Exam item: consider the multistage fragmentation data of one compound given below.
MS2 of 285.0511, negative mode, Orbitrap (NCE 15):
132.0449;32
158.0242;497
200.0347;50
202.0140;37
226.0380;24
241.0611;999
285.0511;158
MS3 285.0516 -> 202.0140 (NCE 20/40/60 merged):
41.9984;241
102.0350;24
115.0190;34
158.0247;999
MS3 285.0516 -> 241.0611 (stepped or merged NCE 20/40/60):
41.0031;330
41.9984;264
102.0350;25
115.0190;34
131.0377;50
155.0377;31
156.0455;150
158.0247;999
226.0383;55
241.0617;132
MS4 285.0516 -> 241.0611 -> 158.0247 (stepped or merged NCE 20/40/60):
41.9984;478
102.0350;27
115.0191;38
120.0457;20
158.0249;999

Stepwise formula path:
C14H9N2O5- -(C4H5NO)-> C10H4NO4-
C14H9N2O5- -(CO2)-> C13H9N2O3- -(C4H5NO)-> C9H4NO2-
- What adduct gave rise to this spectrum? [M-H]-
- Elemental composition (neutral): C14H10N2O5
- Any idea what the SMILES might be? c1c(C(=O)O)oc2ccc(NC(=O)c3cc(C)no3)cc12
